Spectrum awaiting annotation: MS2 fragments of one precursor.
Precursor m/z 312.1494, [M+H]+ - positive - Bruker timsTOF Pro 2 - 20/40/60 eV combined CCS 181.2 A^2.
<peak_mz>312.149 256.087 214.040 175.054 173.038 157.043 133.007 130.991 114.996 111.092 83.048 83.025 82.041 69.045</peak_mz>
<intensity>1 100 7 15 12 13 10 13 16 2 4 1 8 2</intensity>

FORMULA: C13H21N5O2S
SMILES: CC(C)n1cc(S(=O)(=O)Nc2cnn(C(C)(C)C)c2)cn1
